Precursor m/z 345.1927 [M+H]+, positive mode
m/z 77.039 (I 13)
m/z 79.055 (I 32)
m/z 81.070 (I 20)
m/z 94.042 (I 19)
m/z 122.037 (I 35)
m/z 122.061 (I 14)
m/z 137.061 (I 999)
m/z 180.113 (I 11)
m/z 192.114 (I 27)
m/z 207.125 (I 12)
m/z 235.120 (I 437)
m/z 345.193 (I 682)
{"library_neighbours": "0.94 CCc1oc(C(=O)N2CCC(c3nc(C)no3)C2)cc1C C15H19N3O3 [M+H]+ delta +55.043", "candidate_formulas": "C11H30ClN6O2P (-0.6 ppm), C18H24N4O3 (+1.7 ppm), C17H29ClN2O3 (-3.6 ppm); 43 CHNOPSFCl formulas within 10 ppm", "formula": "C18H24N4O3", "fragments": "235.120 C11H15N4O2+, 137.061 C8H9O2+, 122.037 C5H4N3O+, 79.055 C6H7+", "groups": "amide, pyrrolidine, furan, pyrimidine", "smiles": "CCc1cc(C)c(C(=O)N2CCC(c3cc(O)nc(N(C)C)n3)C2)o1", "instrument": "Bruker timsTOF Pro 2", "collision_energy": "stepped 20/40/60 eV", "ccs": "182.7"}
